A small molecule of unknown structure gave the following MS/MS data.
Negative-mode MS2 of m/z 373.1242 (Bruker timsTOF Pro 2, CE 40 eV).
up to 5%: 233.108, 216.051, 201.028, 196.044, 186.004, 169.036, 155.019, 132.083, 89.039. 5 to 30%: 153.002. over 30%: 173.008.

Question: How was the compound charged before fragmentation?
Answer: [M+HCOO]-
Question: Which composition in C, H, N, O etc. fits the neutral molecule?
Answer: C15H21FN2O3S
Question: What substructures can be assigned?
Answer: sulfone, urea, benzene ring, aryl fluoride
Question: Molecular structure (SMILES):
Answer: C(C)(NC(=O)NCC1CCC1)c1ccc(S(C)(=O)=O)c(F)c1
Question: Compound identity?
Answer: 3-(cyclobutylmethyl)-1-[1-(3-fluoro-4-methanesulfonylphenyl)ethyl]urea
